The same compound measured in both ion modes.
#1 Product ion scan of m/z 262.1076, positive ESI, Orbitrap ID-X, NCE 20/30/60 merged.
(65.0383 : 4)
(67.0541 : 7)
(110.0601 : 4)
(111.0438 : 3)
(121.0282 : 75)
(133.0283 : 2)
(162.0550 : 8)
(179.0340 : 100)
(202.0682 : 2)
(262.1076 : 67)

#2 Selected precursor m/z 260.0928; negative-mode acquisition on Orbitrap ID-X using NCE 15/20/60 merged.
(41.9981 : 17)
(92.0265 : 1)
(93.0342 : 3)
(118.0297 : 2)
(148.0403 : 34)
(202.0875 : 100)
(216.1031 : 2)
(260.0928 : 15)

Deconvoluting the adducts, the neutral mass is 261.1003 from 262.1076 as [M+H]+; 261.1001 from 260.0928 as [M-H]-.
- Elemental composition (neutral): C14H15NO4
- Assign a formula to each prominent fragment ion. from the [M-H]- precursor, 202.0875 C12H12NO2-, 148.0403 C8H6NO2-, 41.9981 CNO-
- Structure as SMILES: O=C(O)COc1ccc(C(=O)N2CC=CCC2)cc1
